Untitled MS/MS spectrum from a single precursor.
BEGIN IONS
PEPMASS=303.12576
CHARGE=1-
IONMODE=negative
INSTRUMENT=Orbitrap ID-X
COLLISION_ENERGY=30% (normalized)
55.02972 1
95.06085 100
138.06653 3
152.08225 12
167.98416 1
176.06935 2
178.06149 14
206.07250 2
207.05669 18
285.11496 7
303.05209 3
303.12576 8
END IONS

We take [M-H]-, so the intact neutral weighs 303.12576 + 1.0073 = 304.1330 Da.
Accurate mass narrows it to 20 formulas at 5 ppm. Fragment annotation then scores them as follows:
C10H18ClFN8 +1.1 ppm, 92%
C15H17FN4O2 -1.7 ppm, 99%
C8H17FN10S -4.0 ppm, 83%
C10H20N6O3S +4.2 ppm, 95%
C15H17FN4O2 accounts for the largest share of fragment intensity and is selected (-1.7 ppm, RDBE 9).
Fragment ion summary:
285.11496 C15H14FN4O-, loss of water (H2O)
178.06149 C8H8N3O2-, loss of C7H8FN
152.08225 C7H10N3O-, loss of C8H6FNO
138.06653 C6H8N3O-, loss of C9H8FNO
95.06085 C5H7N2-, loss of C10H9FN2O2
Here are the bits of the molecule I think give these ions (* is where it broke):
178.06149 *C(=O)Cn1c(N)nc(C)c(C)c1=O
152.08225 *Cn1c(N)nc(C)c(C)c1=O
138.06653 *n1c(N)nc(C)c(C)c1=O
It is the C15H17FN4O2 compound drawn as Cc1nc(N)n(CC(=O)NCc2ccc(F)cc2)c(=O)c1C.
